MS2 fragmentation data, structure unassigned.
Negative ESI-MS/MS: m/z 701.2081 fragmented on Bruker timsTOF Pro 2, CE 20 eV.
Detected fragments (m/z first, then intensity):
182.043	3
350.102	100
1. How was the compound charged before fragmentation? [2M-H]-
2. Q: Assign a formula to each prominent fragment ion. 182.043 C6H7F3NO2-
3. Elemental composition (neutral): C18H16F3NO3
4. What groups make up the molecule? carboxylic acid, amide, benzene ring, pyrrolidine, trifluoromethyl
5. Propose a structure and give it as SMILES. O=C(O)C1CN(C(=O)Cc2ccc3ccccc3c2)CC1C(F)(F)F
